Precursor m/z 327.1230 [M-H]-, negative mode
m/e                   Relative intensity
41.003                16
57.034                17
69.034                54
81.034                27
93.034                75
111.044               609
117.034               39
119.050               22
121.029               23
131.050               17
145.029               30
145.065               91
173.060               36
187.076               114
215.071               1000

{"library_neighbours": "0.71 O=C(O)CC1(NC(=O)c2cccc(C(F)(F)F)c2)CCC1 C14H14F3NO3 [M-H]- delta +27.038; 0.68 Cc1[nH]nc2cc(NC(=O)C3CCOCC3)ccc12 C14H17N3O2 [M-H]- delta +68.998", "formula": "C19H20O5", "fragments": "215.071 C13H11O3-, 187.076 C12H11O2-, 111.044 C6H7O2-", "groups": "ketone, phenol, benzene ring", "smiles": "O=C1CCCC(O)=C1C(C1=C(O)CCCC1=O)c1ccc(O)cc1", "name": "2,2'-(4-Hydroxybenzylidene)bis(3-hydroxy-2-cyclohexene-1-one)", "instrument": "Orbitrap ID-X", "collision_energy": "NCE 60"}
